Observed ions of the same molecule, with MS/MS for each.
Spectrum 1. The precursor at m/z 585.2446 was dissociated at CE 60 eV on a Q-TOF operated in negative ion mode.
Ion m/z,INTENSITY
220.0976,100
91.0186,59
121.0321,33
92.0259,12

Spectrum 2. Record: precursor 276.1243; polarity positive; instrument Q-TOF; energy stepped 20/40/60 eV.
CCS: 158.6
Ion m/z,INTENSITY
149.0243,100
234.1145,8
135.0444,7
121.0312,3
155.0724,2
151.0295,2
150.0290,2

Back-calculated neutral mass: 293.1259 from 585.2446 as [2M-H]-, 293.1276 from 276.1243 as [M+H-H2O]+.
Assigned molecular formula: C15H19NO5. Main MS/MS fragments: from the [2M-H]- precursor, 220.0976 C12H14NO3-; 92.0259 C6H4O-; 91.0186 C6H3O-. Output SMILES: CC(C)CN(CCC(=O)O)C(=O)c1cccc2c1OCO2.
